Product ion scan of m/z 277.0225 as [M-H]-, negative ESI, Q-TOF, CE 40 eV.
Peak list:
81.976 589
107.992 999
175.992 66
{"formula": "C11H10N4OS2", "smiles": "CCCc1nnc(NC(=O)c2sccc2C#N)s1"}
